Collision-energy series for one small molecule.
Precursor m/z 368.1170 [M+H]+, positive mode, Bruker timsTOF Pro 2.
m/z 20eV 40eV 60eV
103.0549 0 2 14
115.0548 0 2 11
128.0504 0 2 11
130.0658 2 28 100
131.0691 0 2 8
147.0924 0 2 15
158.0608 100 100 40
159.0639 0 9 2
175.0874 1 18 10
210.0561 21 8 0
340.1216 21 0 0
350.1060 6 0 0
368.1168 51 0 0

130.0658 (C9H8N+) becomes the base peak at high energy, while 158.0608 (C10H8NO+) holds that role at low energy.
Fragment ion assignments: 340.1216 C19H19ClN3O+; 210.0561 C13H8NO2+; 175.0874 C10H11N2O+; 158.0608 C10H8NO+; 147.0924 C9H11N2+; 130.0658 C9H8N+; 128.0504 C9H6N+
MolecularFormula: C20H18ClN3O2
Structure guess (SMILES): c1(=O)[nH]c2ccccc2cc1CN1CCNC(=O)C1c1ccccc1Cl
